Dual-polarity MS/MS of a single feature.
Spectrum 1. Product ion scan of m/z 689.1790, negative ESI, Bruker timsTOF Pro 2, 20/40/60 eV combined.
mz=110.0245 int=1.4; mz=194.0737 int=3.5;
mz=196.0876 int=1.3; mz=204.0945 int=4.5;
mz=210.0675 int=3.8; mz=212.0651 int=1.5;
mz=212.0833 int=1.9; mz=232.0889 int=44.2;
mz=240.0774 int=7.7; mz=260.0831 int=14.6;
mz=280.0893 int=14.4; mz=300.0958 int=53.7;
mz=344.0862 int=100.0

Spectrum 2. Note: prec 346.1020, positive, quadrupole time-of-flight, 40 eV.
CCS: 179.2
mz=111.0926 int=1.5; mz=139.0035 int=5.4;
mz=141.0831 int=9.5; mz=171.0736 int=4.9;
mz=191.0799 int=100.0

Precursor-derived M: 345.0931 from 689.1790 as [2M-H]-, 345.0947 from 346.1020 as [M+H]+.
Elemental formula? C14H14F3N3O4. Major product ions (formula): from the [M+H]+ precursor, 191.0799 C8H10F3N2+; 139.0035 C6H3O4+. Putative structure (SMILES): Cc1nn(C)c(C)c1C(NC(=O)c1cc(C(=O)O)co1)C(F)(F)F. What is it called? 5-{[2,2,2-trifluoro-1-(1,3,5-trimethyl-1H-pyrazol-4-yl)ethyl]carbamoyl}furan-3-carboxylic acid.
